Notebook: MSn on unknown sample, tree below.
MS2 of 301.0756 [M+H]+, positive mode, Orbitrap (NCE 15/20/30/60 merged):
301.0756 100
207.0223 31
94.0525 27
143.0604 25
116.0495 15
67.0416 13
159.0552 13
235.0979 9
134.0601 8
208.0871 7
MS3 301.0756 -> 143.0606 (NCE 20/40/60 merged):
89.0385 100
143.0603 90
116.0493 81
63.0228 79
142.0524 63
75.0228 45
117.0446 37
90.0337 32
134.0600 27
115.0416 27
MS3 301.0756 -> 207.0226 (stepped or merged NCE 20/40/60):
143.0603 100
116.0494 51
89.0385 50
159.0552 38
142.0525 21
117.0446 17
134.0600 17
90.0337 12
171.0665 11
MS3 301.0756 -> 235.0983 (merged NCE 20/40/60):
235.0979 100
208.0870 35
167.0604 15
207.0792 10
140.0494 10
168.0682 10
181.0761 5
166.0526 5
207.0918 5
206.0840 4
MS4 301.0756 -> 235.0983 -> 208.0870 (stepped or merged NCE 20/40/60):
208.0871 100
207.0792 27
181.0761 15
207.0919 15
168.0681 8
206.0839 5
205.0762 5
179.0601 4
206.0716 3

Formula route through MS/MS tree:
C14H13N4O2S+ -(C5H6N2O2S)-> C9H7N2+
C14H13N4O2S+ -(C5H6N2)-> C9H7N2O2S+
Question: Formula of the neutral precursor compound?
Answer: C14H12N4O2S
Question: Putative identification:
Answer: 4-(1H-pyrazol-1-yl)-N-(pyridin-2-yl)benzene-1-sulfonamide
Question: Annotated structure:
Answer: c1cnn(-c2ccc(S(=O)(=O)Nc3ccccn3)cc2)c1
